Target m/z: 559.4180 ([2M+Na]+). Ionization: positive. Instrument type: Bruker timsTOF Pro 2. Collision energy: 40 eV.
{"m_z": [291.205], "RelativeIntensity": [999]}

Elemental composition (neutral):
C15H28N2O2
